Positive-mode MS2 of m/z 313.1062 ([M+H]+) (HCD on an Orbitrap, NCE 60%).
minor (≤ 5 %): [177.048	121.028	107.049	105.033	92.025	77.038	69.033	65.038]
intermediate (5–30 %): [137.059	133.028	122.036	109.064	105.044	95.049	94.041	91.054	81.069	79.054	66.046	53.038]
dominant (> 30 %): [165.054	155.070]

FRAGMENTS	165.054 C9H9O3+; 137.059 C8H9O2+; 122.036 C7H6O2+; 109.064 C7H9O+; 95.049 C6H7O+; 94.041 C6H6O+; 91.054 C7H7+; 79.054 C6H7+
DIAGNOSTIC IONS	105.033 = benzoyl, 91.054 = benzyl/tropylium, 77.038 = phenyl
FORMULA	C18H16O5
GROUPS	lactone, ketone, methoxy, benzene ring
SMILES	COc1ccc(C(=O)CC2OC(=O)c3ccccc32)cc1OC
